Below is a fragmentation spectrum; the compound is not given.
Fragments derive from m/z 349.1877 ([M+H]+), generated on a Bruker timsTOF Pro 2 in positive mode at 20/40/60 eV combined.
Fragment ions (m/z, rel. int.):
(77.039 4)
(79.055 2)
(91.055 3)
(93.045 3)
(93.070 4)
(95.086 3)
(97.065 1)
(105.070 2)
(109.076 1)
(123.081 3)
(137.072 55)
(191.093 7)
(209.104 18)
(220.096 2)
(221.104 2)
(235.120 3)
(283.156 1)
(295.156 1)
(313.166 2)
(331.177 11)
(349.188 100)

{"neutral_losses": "H2O (water) to 331.177", "formula": "C17H24N4O4", "rdbe": "8", "smiles": "O=C(NC1CC(O)C12CCOCC2)c1cc(N2CCOCC2)ncn1"}
